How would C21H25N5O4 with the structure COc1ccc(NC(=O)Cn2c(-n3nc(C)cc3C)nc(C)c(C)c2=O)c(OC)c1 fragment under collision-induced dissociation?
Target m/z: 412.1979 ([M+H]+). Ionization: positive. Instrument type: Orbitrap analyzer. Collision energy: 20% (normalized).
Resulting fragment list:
|ProductMz|I(rel)|
|---|---|
|259.1190|1.000|
|412.1976|0.415|
|231.1242|0.130|
|219.1241|0.060|
|194.0810|0.029|
